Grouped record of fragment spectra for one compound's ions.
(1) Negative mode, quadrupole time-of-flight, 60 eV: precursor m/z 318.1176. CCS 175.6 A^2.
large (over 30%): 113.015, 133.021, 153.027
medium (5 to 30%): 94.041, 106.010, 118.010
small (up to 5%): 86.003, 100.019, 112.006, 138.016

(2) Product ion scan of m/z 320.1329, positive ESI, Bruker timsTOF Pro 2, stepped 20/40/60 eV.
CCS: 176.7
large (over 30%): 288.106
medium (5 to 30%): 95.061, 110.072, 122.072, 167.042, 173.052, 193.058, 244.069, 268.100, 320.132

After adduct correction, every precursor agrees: 319.1249 from 318.1176 as [M-H]-; 319.1256 from 320.1329 as [M+H]+.
FORMULA: C15H15F2N5O
FRAGMENTS: from the [M-H]- precursor, 153.027 C7H3F2N2-, 118.010 C7HFN-, 106.010 C6HFN-, 100.019 C7H2N-, 94.041 C4H4N3-
SMILES: n12nc(COC)nc1CCC(Nc1c(F)cc(C#N)cc1F)C2
NAME: 3,5-difluoro-4-{[2-(methoxymethyl)-5H,6H,7H,8H-[1,2,4]triazolo[1,5-a]pyridin-6-yl]amino}benzonitrile
